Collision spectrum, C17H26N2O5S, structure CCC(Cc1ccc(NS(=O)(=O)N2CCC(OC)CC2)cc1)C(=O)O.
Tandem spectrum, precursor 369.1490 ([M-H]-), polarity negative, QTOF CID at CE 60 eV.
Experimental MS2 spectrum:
* 146.098 100 C10H12N-
* 131.074 83 C9H9N-
* 87.046 18 C4H7O2-
* 63.963 13 O2S-
* 178.055 9 C6H12NO3S-
* 64.971 8 HO2S-
* 91.042 6
* 104.050 3 C7H6N-
* 92.051 2 C6H6N-
Collision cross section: 194.1
